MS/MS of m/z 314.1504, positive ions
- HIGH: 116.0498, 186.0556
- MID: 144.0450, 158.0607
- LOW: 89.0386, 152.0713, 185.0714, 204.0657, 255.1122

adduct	[M+H]+
candidate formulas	C17H19N3O3 (+1.5 ppm), C15H21F2N3S (+2.2 ppm), C13H23F3NO2P (+4.1 ppm), C12H28ClN3S2 (+5.8 ppm); 34 CHNOPSFCl formulas within 10 ppm
formula	C17H19N3O3
smiles	Cc1oc(-c2ccccc2)nc1C(=O)NC1CCC(C(N)=O)C1
instrument	Bruker timsTOF Pro 2
collision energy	40 eV
ccs	177.6
